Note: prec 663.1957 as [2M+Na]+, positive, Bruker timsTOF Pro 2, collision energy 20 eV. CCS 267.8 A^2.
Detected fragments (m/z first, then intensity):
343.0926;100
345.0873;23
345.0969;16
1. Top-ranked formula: C15H17ClN4O2
2. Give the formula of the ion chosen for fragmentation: C30H34Cl2N8NaO4+
